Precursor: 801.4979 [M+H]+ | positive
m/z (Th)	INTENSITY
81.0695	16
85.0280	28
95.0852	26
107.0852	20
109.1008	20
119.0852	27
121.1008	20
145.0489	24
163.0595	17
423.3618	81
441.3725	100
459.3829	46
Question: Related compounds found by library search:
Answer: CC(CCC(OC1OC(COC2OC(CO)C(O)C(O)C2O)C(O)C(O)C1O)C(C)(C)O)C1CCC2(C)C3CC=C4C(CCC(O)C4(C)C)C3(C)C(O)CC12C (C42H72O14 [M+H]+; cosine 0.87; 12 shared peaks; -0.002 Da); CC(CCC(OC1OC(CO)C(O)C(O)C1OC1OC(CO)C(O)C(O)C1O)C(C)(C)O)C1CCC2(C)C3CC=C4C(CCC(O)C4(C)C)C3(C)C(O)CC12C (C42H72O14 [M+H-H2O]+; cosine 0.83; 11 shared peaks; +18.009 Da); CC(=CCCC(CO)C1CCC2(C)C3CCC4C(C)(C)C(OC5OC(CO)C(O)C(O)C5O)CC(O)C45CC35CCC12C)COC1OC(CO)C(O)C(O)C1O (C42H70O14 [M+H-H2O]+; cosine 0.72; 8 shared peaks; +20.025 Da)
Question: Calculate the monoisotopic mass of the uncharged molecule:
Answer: 800.4922
Question: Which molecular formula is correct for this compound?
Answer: C42H72O14
Question: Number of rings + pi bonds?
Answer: 7
Question: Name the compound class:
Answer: Steroidal glycosides
Question: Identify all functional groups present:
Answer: alcohol; glycoside; steroid-type tetracycle
Question: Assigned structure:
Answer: CC(CCC(O)C(C)(C)O)C1CCC2(C)C3CC=C4C(CCC(OC5OC(COC6OC(CO)C(O)C(O)C6O)C(O)C(O)C5O)C4(C)C)C3(C)C(O)CC12C
Question: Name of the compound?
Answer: Mogroside II-A2
Question: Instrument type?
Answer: Orbitrap ID-X
Question: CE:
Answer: merged NCE 15/20/60
